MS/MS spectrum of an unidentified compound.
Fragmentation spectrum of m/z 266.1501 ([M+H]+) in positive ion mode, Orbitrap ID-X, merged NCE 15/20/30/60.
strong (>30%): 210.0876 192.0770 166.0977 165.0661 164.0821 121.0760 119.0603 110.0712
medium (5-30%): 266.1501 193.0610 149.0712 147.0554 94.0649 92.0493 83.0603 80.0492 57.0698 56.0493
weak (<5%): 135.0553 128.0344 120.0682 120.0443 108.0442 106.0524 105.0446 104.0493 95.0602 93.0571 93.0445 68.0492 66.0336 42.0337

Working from [M+H]+: M = 266.1501 - 1.0073 = 265.1428 Da.
Formula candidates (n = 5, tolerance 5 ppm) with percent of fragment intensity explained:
C13H19N3O3 +0.7 ppm, 100%
C11H21F2N3S +1.5 ppm, 36%
C7H20N7O2P +4.6 ppm, 63%
C7H20N7O2P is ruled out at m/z 210.0876, a fragment that C13H19N3O3 explains as C9H12N3O3+.
The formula C13H19N3O3 best accounts for the observed fragments, at +0.7 ppm and RDBE 6.
Taking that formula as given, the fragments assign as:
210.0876 C9H12N3O3+, loss of butene (C4H8)
192.0770 C9H10N3O2+, loss of C4H10O
166.0977 C8H12N3O+, loss of C5H8O2
164.0821 C8H10N3O+, loss of C5H10O2
121.0760 C7H9N2+, loss of C6H11NO3
Bond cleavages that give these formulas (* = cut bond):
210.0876 *N1C(=O)CC(C(=O)O)C1c1cnn(C)c1
192.0770 *C(=O)C1CC(=O)N(*)C1c1cnn(C)c1
166.0977 *C1CC(=O)N(*)C1c1cnn(C)c1
164.0821 *C1CC(=O)N(*)C1c1cnn(C)c1
These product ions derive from CC(C)(C)N1C(=O)CC(C(=O)O)C1c1cnn(C)c1, molecular formula C13H19N3O3.
